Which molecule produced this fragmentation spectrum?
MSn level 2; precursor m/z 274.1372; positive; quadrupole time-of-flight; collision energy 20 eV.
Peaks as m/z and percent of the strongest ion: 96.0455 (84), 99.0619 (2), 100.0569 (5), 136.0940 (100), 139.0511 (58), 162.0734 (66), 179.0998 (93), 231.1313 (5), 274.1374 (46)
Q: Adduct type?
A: [M+H]+
Q: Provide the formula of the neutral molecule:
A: C12H17F2N3O2
Q: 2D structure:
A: N(Cc1ncoc1C)C(=O)N1CCC(C(F)F)CC1
Q: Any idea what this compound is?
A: 4-(difluoromethyl)-N-[(5-methyl-1,3-oxazol-4-yl)methyl]piperidine-1-carboxamide
